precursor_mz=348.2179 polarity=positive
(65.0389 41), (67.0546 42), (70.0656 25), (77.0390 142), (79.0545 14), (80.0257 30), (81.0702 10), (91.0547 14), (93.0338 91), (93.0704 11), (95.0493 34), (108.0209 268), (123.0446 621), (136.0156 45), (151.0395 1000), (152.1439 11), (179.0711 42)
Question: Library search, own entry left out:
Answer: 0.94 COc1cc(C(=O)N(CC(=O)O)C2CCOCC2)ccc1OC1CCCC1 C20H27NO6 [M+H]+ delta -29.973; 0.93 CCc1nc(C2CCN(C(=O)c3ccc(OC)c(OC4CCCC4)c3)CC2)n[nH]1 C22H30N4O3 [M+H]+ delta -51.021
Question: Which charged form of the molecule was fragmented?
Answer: [M+H]+
Question: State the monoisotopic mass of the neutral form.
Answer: 347.2097
Question: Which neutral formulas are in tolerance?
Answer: C20H29NO4 (+2.8 ppm), C18H34FNS2 (-3.0 ppm), C18H31F2NOS (+3.4 ppm), C15H29F4NO3 (+6.5 ppm); 22 CHNOPSFCl formulas within 10 ppm
Question: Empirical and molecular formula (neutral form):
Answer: C20H29NO4
Question: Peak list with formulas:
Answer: 179.0711 C10H11O3+; 151.0395 C8H7O3+; 123.0446 C7H7O2+; 93.0338 C6H5O+; 77.0390 C6H5+
Question: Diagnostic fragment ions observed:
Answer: 77.0390 = phenyl, 70.0656 = pyrrolinium (proline/pyrrolidine immonium)
Question: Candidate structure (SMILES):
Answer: CCOc1ccc(C(=O)N2CCCC2C2CCCCC2O)cc1OC
Question: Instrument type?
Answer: Bruker timsTOF Pro 2
Question: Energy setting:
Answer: 60 eV
Question: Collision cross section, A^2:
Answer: 190.0
